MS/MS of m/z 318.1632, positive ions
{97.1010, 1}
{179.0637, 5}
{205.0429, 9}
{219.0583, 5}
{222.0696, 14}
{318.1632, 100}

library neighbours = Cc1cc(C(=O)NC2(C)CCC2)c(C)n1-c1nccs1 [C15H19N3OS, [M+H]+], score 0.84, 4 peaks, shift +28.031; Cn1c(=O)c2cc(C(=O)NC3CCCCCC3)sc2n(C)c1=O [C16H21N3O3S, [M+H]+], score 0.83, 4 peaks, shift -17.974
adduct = [M+H]+
candidate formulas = C16H25ClFNO2 (+0.4 ppm), C17H23N3OS (-0.8 ppm), C9H25ClFN7S (-1.7 ppm), C12H23F4N3S (+3.3 ppm), C10H20FN9S (+4.0 ppm); 14 CHNOPSFCl formulas within 5 ppm
formula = C17H23N3OS
fragments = 222.0696 C10H12N3OS+, 219.0583 C11H11N2OS+, 205.0429 C10H9N2OS+
smiles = CCc1nc(-n2cccc2)sc1C(=O)NC1CCC(C)CC1
name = 4-ETHYL-N-(4-METHYLCYCLOHEXYL)-2-(1H-PYRROL-1-YL)-1,3-THIAZOLE-5-CARBOXAMIDE
instrument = Orbitrap ID-X
collision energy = 20% (normalized)
